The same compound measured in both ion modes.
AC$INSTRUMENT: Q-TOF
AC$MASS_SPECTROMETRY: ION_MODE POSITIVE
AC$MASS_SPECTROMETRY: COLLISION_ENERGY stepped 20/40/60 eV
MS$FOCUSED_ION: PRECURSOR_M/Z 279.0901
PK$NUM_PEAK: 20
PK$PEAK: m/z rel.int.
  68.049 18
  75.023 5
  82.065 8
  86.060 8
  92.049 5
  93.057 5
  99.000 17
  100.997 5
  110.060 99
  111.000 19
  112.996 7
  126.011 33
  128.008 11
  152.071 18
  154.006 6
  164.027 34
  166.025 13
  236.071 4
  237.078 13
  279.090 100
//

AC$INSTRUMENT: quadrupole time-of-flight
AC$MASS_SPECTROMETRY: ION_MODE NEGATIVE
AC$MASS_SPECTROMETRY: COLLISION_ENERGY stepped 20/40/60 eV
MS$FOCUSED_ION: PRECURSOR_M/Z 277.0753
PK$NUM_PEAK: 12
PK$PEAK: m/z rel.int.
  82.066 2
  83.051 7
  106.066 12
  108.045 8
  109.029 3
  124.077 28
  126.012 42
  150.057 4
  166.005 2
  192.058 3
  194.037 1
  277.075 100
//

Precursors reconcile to 278.0828 from 279.0901 as [M+H]+, 278.0826 from 277.0753 as [M-H]-.
- Formula: C14H15ClN2O2
- Annotated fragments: from the [M+H]+ precursor, 164.027 C9H7ClN+; 152.071 C8H10NO2+; 126.011 C6H5ClN+; 111.000 C6H4Cl+; 110.060 C6H8NO+
- Write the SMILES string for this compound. Cc1noc(C)c1CCC(=O)Nc1ccc(Cl)cc1
